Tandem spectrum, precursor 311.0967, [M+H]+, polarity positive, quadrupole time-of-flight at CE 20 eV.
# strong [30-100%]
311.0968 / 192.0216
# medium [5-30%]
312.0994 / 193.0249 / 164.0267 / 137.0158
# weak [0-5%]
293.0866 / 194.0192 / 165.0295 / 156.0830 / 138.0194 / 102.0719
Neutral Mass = 310.0884
Precursor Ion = C15H17ClFN2O2+
Fragments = 293.0866 C15H15ClFN2O+, 192.0216 C10H7ClNO+, 164.0267 C9H7ClN+
Neutral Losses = H2O (water) to 293.0866
Formula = C15H16ClFN2O2
Rdbe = 8
Groups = alcohol; tertiary amine; benzene ring; pyrrolidine; aryl chloride
Smiles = OCC1CC(F)CN1Cc1coc(-c2cccc(Cl)c2)n1
Name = [(2S,4S)-1-{[2-(3-chlorophenyl)-1,3-oxazol-4-yl]methyl}-4-fluoropyrrolidin-2-yl]methanol
